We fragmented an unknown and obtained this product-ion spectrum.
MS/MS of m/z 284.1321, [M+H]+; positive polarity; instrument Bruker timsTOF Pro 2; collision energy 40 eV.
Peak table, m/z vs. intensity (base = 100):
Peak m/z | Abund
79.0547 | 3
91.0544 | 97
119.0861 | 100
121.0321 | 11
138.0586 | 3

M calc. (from [M+H]+): 284.1321 - 1.0073 = 283.1248 Da
formula_candidates=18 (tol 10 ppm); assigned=C14H21NO3S; error=+2.2 ppm; rdbe=5
Can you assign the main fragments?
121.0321 C4H9O2S+, loss of C10H13NO
119.0861 C9H11+, loss of C5H11NO3S
Assign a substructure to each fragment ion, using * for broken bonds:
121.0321 *CCCS(C)(=O)=O
119.0861 *C(C)(C)c1ccccc1
Final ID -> c1ccc(C(C)(C)C(=O)NCCCS(C)(=O)=O)cc1 | C14H21NO3S
